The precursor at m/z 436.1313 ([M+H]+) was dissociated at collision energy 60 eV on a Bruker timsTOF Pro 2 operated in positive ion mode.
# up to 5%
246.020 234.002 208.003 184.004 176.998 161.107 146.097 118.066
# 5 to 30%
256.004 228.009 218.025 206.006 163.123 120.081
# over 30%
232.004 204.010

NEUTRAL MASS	435.1228
FRAGMENTS	256.004 C11H5F3NOS+, 232.004 C9H5F3NOS+, 204.010 C8H5F3NS+, 163.123 C10H15N2+, 120.081 C8H10N+
FORMULA	C21H20F3N3O2S
RDBE	12
SMILES	O=C1Nc2cc(C(F)(F)F)ccc2SC1CC(=O)N1CCN(c2ccccc2)CC1
